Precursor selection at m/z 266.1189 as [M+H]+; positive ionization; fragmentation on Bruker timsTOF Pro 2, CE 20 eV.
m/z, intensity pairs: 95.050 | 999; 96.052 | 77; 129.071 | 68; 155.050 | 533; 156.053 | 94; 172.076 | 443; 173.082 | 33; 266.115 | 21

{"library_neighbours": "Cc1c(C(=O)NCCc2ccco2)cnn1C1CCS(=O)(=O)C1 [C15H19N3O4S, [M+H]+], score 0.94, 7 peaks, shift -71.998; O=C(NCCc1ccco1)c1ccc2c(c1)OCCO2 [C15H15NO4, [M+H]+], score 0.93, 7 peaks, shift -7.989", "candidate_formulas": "C12H18F3NS (+1.6 ppm), C17H15NO2 (+5.1 ppm), C9H19N3O4S (+7.5 ppm), C12H15F4NO (+10.0 ppm); 17 CHNOPSFCl formulas within 10 ppm", "formula": "C17H15NO2", "fragments": "172.076 C11H10NO+, 155.050 C11H7O+, 95.050 C6H7O+", "groups": "amide; benzene ring; furan", "smiles": "CC(NC(=O)c1ccc2ccccc2c1)c1ccco1"}
